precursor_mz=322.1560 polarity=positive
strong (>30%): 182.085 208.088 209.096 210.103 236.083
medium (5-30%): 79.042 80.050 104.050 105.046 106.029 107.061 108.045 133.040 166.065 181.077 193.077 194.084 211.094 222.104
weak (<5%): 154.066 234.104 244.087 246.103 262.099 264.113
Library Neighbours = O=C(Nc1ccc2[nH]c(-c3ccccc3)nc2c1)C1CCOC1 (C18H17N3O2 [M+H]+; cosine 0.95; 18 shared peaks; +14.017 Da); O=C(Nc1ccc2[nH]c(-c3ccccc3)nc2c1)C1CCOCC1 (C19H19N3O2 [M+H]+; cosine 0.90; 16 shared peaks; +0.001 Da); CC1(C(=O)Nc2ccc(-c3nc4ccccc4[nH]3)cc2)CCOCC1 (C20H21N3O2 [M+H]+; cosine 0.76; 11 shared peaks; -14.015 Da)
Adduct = [M+H]+
Formula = C19H19N3O2
Fragments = 236.083 C14H10N3O+, 210.103 C13H12N3+, 208.088 C13H10N3+
Groups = amide; benzene ring; imidazole
Smiles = O=C(Nc1ccc2[nH]c(-c3ccccc3)nc2c1)C1CCCOC1
Name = N-(2-phenyl-1H-1,3-benzodiazol-5-yl)oxane-3-carboxamide
Instrument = Bruker timsTOF Pro 2
Collision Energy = 60 eV
Ccs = 184.4
